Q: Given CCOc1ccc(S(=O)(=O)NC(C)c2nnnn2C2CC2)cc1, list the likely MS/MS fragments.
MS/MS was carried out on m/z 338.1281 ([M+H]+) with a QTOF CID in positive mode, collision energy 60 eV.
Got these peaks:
65.039:20
77.039:100
81.033:18
91.054:65
92.026:18
93.034:10
103.054:9
109.029:55
121.065:36
126.028:7
134.040:28
145.026:43
161.052:8
164.031:11
173.021:87
182.033:13
184.038:17
240.028:37
